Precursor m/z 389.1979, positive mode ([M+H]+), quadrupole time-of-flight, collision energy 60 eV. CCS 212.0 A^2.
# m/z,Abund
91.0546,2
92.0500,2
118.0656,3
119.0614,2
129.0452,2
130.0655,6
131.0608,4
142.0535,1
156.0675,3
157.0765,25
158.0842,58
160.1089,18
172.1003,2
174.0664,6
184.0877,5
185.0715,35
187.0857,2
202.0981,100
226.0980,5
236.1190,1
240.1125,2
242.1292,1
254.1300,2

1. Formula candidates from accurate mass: C18H27F3N4S (-0.6 ppm), C23H24N4O2 (+1.8 ppm), C13H31ClFN6O2P (-3.2 ppm), C12H26F2N6O6 (+6.3 ppm), C15H31ClF2N4OS (+8.0 ppm); 88 CHNOPSFCl formulas within 10 ppm
2. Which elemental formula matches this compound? C23H24N4O2
3. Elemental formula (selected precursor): C23H25N4O2+
4. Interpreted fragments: 226.0980 C13H12N3O+, 202.0981 C11H12N3O+, 185.0715 C11H9N2O+, 184.0877 C11H10N3+, 174.0664 C9H8N3O+, 158.0842 C10H10N2+, 157.0765 C10H9N2+, 130.0655 C9H8N+
5. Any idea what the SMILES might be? c1cc(C)ccc1N1CCCC(NC(=O)c2ccc3nc4n(c3c2)CCC4)C1=O
